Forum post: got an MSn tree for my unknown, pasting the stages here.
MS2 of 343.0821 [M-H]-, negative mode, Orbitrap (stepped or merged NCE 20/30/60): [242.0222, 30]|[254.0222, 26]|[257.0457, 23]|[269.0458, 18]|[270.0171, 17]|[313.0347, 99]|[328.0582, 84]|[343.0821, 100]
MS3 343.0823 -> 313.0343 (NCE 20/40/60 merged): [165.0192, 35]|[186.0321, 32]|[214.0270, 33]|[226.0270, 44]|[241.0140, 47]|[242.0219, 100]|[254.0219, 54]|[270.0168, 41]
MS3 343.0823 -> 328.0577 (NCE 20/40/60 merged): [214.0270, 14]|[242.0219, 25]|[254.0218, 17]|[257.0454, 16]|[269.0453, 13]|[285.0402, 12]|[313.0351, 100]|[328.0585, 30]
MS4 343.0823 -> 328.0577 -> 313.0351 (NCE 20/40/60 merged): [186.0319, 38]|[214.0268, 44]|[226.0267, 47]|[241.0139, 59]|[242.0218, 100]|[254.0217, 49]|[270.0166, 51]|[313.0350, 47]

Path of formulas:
C18H15O7- -(C2H6)-> C16H9O7-
C18H15O7- -(CH3)-> C17H12O7- -(CH3)-> C16H9O7-
{"formula": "C18H16O7", "class": "Flavonoids", "smiles": "COc1cc(O)c2c(=O)c(OC)c(-c3ccc(OC)c(O)c3)oc2c1", "name": "Ayanin"}
